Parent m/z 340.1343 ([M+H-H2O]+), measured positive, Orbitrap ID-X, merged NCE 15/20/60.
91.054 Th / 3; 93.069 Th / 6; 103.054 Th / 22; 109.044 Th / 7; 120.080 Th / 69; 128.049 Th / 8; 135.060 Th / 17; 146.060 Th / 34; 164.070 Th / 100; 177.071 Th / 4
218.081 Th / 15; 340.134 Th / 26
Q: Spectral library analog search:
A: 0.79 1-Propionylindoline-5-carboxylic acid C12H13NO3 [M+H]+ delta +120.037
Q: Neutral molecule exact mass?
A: 357.1376
Q: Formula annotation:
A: C20H20FNO4
Q: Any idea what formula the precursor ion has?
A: C20H19FNO3+
Q: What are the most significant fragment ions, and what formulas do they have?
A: 164.070 C9H10NO2+, 146.060 C9H8NO+, 135.060 C9H8F+, 120.080 C8H10N+, 103.054 C8H7+
Q: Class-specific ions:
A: 109.044 = fluorobenzyl; 91.054 = benzyl/tropylium
Q: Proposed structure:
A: O=C(CCCC(O)c1ccc(F)cc1)N1C(=O)OCC1c1ccccc1
